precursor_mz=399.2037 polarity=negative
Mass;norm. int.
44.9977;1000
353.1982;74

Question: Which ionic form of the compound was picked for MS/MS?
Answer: [M+HCOO]-
Question: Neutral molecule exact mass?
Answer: 354.2056
Question: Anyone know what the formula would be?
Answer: C20H26N4O2
Question: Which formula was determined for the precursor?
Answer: C21H27N4O4-
Question: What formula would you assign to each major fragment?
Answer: 353.1982 C20H25N4O2-
Question: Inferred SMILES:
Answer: CCC(C(=O)NC1CCCN(c2cccnn2)C1)c1ccc(OC)cc1
Question: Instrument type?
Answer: Orbitrap ID-X
Question: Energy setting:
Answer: NCE 15%
